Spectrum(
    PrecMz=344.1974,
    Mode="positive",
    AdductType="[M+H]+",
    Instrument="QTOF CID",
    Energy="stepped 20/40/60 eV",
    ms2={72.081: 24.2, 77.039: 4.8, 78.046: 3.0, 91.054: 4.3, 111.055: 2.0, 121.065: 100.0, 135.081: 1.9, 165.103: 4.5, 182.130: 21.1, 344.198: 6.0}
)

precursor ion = C19H26N3O3+
diagnostic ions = 121.065 = methoxybenzyl; 91.054 = benzyl/tropylium; 77.039 = phenyl
formula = C19H25N3O3
rdbe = 9
name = N-[1-(3-cyclopropyl-1,2,4-oxadiazol-5-yl)-2-methylpropyl]-3-(4-methoxyphenyl)propanamide
smiles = O=C(CCc1ccc(OC)cc1)NC(c1nc(C2CC2)no1)C(C)C
